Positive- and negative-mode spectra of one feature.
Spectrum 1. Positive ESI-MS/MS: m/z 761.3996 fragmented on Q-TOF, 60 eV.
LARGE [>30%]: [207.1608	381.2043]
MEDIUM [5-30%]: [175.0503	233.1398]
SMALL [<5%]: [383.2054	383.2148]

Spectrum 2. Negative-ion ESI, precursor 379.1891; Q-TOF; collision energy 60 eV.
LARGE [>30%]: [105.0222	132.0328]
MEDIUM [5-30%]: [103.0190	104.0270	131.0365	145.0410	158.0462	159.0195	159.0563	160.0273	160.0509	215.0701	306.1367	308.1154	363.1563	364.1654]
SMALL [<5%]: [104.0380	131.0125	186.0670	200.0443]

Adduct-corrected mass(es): 380.1962 from 761.3996 as [2M+H]+; 380.1964 from 379.1891 as [M-H]-.
Formula	C20H24N6O2
Fragments	from the [2M+H]+ precursor, 381.2043 C20H25N6O2+, 233.1398 C12H17N4O+, 207.1608 C11H19N4+, 175.0503 C9H7N2O2+
Smiles	COc1cccc2c(C(=O)N3CCC(c4nnc5n4CCCC5)CC3)n[nH]c12
